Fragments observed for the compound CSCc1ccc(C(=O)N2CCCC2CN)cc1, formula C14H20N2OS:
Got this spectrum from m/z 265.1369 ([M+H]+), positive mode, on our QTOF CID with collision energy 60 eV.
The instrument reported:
137.0420 2
122.0187 3
118.0418 35
90.0468 100
89.0388 40
84.0805 4
